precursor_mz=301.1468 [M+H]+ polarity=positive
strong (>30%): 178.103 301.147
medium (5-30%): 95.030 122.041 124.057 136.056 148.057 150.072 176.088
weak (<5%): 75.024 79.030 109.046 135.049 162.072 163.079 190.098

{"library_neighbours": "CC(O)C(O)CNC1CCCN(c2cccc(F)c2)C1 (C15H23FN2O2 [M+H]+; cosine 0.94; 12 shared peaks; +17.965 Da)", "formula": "C16H17FN4O", "rdbe": "10", "groups": "amide, aniline nitrogen, benzene ring, piperidine, aryl fluoride", "smiles": "c1cc(F)cc(N2CCCC(NC(=O)c3cnccn3)C2)c1", "instrument": "Bruker timsTOF Pro 2", "collision_energy": "20/40/60 eV combined", "ccs": "175.4"}
